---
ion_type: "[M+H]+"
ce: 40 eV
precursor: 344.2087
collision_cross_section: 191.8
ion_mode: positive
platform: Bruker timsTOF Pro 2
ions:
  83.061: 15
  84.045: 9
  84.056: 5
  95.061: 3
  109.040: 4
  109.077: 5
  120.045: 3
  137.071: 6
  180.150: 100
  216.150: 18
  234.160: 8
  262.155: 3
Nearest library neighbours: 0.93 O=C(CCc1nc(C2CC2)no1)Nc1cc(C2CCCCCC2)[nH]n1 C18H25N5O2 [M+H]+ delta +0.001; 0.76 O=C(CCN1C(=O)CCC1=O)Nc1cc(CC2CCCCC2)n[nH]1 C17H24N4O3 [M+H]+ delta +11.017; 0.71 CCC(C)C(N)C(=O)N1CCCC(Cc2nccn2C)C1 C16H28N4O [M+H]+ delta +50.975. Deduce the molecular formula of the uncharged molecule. C18H25N5O2. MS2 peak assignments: 234.160 C13H20N3O+; 216.150 C13H18N3+; 180.150 C10H18N3+; 137.071 C7H9N2O+; 109.077 C6H9N2+; 109.040 C5H5N2O+; 84.056 C3H6N3+; 83.061 C4H7N2+. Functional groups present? amide, pyrazole. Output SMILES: O=C(CCc1nc(C2CC2)no1)Nc1cc(CC2CCCCC2)n[nH]1.
